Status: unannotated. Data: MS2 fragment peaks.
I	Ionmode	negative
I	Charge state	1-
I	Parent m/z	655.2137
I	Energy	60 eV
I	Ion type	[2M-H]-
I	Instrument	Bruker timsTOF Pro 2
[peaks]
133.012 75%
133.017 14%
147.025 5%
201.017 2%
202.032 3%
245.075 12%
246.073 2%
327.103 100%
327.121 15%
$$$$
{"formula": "C15H16N6OS", "groups": "amide; tertiary amine; benzene ring; piperazine; thiophene", "smiles": "O=C(c1cc2ccccc2s1)N1CCN(Cc2nnn[nH]2)CC1"}
